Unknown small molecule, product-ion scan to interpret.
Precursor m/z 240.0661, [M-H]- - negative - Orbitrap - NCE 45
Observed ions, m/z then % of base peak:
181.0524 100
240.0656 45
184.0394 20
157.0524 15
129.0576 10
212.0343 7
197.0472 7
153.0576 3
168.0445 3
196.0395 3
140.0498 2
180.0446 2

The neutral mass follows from [M-H]- as 240.0661 + 1.0073 = 241.0734 Da.
Candidates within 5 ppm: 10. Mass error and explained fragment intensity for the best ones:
C8H12N5O2P +2.1 ppm, 80%
C14H11NO3 -2.1 ppm, 100%
C6H13ClFN5O2 -3.3 ppm, 86%
C7H8FN7O2 +4.3 ppm, 96%
Scoring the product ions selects C14H11NO3 (mass error -2.1 ppm, RDBE 10).
Top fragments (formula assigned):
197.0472 C12H7NO2-, loss of C2H3O
181.0524 C12H7NO-, loss of C2H3O2
153.0576 C11H7N-, loss of C3H3O3
Suggested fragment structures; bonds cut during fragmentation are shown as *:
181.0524 *c1cc(O)c2[nH]c3ccccc3c2c1
Output: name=Clausine E; formula=C14H11NO3; smiles=C(=O)(OC)c1cc(O)c2[nH]c3ccccc3c2c1
Natural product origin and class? Alkaloids > Tryptophan alkaloids > Carbazole alkaloids
It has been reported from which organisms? Clausena excavata, Clausena anisata, Clausena harmandiana, Clausena vestita
